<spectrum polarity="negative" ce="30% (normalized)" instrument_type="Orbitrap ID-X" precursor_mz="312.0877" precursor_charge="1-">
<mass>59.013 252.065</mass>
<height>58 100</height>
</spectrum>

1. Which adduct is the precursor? [M-H]-
2. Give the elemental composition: C17H15NO5
3. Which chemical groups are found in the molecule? ester; benzene ring; pyridine
4. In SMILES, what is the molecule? CC(=O)OCCc1c(C)c2c(=O)[nH]c3ccccc3c2oc1=O
